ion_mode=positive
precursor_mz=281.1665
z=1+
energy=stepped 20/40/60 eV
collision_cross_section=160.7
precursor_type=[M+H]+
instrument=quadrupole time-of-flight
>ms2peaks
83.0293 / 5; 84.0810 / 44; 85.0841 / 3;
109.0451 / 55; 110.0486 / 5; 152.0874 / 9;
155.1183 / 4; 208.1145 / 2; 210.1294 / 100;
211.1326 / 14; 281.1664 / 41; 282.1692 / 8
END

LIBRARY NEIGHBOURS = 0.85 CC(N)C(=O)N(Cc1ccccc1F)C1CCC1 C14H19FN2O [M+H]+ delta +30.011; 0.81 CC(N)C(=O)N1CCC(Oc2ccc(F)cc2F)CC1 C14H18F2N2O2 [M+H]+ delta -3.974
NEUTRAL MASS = 280.1587
CANDIDATE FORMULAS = C17H25ClO (-0.6 ppm), C15H21FN2O2 (+1.8 ppm), C14H26ClFO2 (-4.7 ppm), C10H22ClFN6 (+4.9 ppm), C15H24N2OS (-6.1 ppm); 12 CHNOPSFCl formulas within 10 ppm
FORMULA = C15H21FN2O2
GROUPS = amide; primary amine; benzene ring; piperidine; aryl fluoride
SMILES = CC(N)C(=O)N1CCC(OCc2ccccc2F)CC1
